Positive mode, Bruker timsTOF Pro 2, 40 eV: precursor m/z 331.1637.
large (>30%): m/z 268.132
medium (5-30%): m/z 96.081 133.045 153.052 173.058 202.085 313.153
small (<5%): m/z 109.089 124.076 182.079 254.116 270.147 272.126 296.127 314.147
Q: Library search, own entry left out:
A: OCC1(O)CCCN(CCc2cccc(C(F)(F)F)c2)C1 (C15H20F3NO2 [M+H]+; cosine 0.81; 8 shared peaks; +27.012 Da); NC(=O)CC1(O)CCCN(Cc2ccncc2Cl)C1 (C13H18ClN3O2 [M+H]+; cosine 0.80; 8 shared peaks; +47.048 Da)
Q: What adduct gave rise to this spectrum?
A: [M+H]+
Q: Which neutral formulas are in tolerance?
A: C18H25ClF2O (+0.7 ppm), C17H25F2O2P (+1.2 ppm), C16H21F3N2O2 (+2.8 ppm), C14H18N8O2 (+3.5 ppm); 45 CHNOPSFCl formulas within 10 ppm
Q: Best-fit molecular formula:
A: C16H21F3N2O2
Q: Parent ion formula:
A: C16H22F3N2O2+
Q: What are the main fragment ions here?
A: 268.132 C15H17F3N+; 173.058 C9H8F3+; 133.045 C9H6F+
Q: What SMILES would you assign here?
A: NC(=O)CC1(O)CCCN(CCc2cccc(C(F)(F)F)c2)C1
